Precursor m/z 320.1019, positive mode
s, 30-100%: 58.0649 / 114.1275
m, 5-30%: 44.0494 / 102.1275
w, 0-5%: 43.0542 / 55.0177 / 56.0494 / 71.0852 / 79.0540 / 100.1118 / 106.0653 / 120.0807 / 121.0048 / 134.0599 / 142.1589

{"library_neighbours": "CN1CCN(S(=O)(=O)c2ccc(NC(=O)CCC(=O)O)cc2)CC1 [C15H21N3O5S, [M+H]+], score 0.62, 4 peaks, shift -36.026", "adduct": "[M+H]+", "neutral_mass": "319.0950", "formula": "C9H23NO7P2", "fragments": "114.1275 C7H16N+; 102.1275 C6H16N+; 58.0649 C3H8N+", "smiles": "CCCCCN(C)CCC(O)(P(=O)(O)O)P(=O)(O)O", "name": "Ibandronic Acid", "instrument": "Orbitrap ID-X", "collision_energy": "60% (normalized)"}
